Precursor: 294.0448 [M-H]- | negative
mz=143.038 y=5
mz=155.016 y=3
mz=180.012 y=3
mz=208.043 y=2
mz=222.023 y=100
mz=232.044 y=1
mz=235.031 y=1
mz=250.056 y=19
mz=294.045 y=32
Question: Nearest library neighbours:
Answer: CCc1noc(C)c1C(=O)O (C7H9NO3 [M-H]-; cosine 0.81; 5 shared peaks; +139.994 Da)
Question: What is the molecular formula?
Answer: C13H13NO5S
Question: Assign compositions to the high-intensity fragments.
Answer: 250.056 C12H12NO3S-; 222.023 C10H8NO3S-
Question: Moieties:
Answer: carboxylic acid; sulfone; benzene ring
Question: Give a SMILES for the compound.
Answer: CS(=O)(=O)c1ccc(-c2cnc(CCC(=O)O)o2)cc1
Question: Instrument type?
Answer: Bruker timsTOF Pro 2
Question: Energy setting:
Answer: 20 eV
